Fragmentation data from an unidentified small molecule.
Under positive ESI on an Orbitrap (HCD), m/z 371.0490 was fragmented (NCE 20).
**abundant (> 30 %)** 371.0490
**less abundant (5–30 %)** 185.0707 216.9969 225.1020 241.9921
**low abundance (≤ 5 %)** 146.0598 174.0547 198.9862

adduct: [M+H]+
formula: C17H15BrN4O
smiles: O=C(c1ccc2ccccc2n1)N1CC(Cn2cc(Br)cn2)C1
